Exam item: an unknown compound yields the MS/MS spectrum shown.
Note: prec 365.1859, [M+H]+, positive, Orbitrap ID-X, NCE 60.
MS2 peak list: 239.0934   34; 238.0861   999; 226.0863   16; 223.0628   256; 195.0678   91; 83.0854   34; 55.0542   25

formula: C22H24N2O3
smiles: COc1ccc2oc(-c3ccc(CNC(=O)C4CCCCC4)cc3)nc2c1
name: N-[4-(5-methoxy-1,3-benzoxazol-2-yl)benzyl]cyclohexanecarboxamide
